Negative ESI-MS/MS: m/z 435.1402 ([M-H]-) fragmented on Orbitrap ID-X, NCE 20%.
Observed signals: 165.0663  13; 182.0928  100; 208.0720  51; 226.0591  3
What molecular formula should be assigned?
C19H19F3N6O3
Structural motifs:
imide; urea; benzene ring; pyrazole; trifluoromethyl
Resolved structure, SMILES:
O=C(NCC1CCCC12NC(=O)NC2=O)Nc1ccn(-c2cccc(C(F)(F)F)c2)n1
